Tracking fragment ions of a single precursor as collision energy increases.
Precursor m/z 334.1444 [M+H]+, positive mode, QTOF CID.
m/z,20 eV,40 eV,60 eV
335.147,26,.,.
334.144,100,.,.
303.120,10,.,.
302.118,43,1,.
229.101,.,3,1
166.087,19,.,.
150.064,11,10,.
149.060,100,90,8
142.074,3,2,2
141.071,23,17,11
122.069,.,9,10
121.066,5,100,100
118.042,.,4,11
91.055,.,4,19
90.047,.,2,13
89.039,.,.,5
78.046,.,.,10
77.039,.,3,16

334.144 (C21H20NO3+) is most intense at low collision energy but is overtaken by 121.066 (C8H9O+) at high collision energy.
Q: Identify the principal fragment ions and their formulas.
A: 302.118 C20H16NO2+; 166.087 C9H12NO2+; 149.060 C9H9O2+; 141.071 C11H9+; 121.066 C8H9O+; 118.042 C8H6O+; 91.055 C7H7+; 90.047 C7H6+
Q: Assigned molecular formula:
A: C21H19NO3
Q: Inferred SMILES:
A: COC(=O)c1ccc(CNC(=O)Cc2ccc3ccccc3c2)cc1
